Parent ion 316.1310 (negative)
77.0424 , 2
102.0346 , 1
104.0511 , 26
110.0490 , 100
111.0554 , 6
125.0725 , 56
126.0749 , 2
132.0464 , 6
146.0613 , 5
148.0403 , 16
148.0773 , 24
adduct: [M-H]-
neutral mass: 317.1376
formula: C16H19N3O4
fragments: 148.0773 C9H10NO-; 148.0403 C8H6NO2-; 125.0725 C6H9N2O-; 110.0490 C5H6N2O-; 104.0511 C7H6N-
smiles: Cc1nn(C)c(C)c1OCC(=O)NCc1cccc(C(=O)O)c1
instrument: Bruker timsTOF Pro 2
collision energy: 40 eV
ccs: 173.9
